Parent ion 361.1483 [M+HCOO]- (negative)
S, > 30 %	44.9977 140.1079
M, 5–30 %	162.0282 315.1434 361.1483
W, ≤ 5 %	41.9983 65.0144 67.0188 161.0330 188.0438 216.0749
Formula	C14H19F3N4O
Fragments	315.1434 C14H18F3N4O-; 162.0282 C5H3F3N3-; 140.1079 C8H14NO-
Neutral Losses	CH2O2 (formic acid from the adduct) to 315.1434
Smiles	CC(C)(C)NC(=O)C1CCN(c2cc(C(F)(F)F)ncn2)C1
Instrument	Orbitrap ID-X, MSn scans merged into one pseudo-MS2
Collision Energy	stepped or merged NCE 15/20/40/60
